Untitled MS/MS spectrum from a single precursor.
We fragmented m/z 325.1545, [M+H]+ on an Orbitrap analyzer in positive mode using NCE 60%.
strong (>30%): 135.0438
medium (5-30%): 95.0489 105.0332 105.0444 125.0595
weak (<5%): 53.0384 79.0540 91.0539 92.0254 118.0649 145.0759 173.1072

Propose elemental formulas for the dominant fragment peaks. 135.0438 C8H7O2+; 105.0332 C7H5O+; 95.0489 C6H7O+. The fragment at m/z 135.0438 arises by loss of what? C11H14N2O. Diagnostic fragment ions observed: 135.0438 = methylenedioxybenzyl or methoxybenzoyl; 105.0332 = benzoyl. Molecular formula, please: C19H20N2O3. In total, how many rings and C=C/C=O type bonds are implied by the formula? 11. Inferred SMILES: CCC1=NN(C(=O)c2ccc(OC)cc2)C(O)(c2ccccc2)C1.
